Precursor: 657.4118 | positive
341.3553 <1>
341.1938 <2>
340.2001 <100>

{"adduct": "[2M+Na]+", "formula": "C18H27N3O2", "precursor_ion": "C36H54N6NaO4+", "instrument": "Bruker timsTOF Pro 2", "collision_energy": "stepped 20/40/60 eV", "ccs": "253.2"}
